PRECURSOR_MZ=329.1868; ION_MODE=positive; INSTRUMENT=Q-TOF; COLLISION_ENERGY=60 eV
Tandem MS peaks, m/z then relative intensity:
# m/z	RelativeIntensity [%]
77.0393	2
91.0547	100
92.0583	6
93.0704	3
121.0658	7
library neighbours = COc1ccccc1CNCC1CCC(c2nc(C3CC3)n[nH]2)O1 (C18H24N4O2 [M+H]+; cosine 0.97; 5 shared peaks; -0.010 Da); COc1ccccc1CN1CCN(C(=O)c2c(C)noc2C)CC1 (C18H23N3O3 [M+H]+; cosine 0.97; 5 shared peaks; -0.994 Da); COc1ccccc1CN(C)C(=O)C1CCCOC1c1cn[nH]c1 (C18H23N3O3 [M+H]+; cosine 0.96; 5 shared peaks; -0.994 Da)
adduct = [M+H]+
neutral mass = 328.1787
formula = C19H24N2O3
fragments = 121.0658 C8H9O+, 91.0547 C7H7+
smiles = c1cncc(OCC2CC(OC)CN2Cc2ccccc2OC)c1
